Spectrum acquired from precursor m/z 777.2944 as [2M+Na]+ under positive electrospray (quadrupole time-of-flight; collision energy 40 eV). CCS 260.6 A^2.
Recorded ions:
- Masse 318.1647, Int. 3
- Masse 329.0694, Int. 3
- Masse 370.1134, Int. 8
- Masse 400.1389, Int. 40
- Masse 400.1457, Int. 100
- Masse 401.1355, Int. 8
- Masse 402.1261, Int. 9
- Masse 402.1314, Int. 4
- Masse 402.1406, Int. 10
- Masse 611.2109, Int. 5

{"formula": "C17H23N5O3S"}
